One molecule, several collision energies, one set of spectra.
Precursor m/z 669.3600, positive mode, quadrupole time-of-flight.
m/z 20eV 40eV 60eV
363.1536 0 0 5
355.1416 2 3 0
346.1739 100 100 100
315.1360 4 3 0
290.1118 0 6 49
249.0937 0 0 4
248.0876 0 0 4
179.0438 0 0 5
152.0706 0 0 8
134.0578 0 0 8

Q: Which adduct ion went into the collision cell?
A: [2M+Na]+
Q: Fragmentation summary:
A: 346.1739 C16H25N3NaO4+; 290.1118 C12H17N3NaO4+
Q: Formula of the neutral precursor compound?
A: C16H25N3O4
Q: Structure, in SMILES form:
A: C(CCc1nc(C(C)(C)C)no1)C(=O)N1CCCC1CC(=O)O
